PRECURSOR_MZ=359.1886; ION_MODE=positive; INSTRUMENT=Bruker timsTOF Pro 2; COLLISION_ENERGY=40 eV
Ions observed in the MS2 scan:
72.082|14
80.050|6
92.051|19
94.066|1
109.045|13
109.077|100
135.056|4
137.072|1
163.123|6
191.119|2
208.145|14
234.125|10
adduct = [M+H]+
formula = C19H23FN4O2
precursor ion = C19H24FN4O2+
fragments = 234.125 C12H16N3O2+; 163.123 C10H15N2+; 109.045 C7H6F+; 72.082 C4H10N+
diagnostic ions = 109.045 = fluorobenzyl
rdbe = 10
smiles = CCCC(NC(=O)NCc1ccc(F)cc1)C(=O)NCc1cccnc1
name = 2-({[(4-fluorophenyl)methyl]carbamoyl}amino)-N-[(pyridin-3-yl)methyl]pentanamide
